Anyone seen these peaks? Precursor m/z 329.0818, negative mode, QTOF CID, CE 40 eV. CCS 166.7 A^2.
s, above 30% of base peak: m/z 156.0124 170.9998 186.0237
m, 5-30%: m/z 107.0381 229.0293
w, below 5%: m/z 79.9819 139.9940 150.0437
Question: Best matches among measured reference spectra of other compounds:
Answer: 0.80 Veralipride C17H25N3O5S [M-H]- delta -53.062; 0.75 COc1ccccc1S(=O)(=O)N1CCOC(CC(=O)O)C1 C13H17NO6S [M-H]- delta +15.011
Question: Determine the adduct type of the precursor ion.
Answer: [M-H]-
Question: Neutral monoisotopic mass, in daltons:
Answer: 330.0886
Question: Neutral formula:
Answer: C13H18N2O6S
Question: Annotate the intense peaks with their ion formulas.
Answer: 186.0237 C7H8NO3S-, 170.9998 C6H5NO3S-, 156.0124 C6H6NO2S-
Question: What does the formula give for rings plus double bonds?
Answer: 6
Question: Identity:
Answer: 3-(3-carbamoyl-4-methoxybenzenesulfonamido)-3-methylbutanoic acid
Question: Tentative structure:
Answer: COc1ccc(S(=O)(=O)NC(C)(C)CC(=O)O)cc1C(N)=O
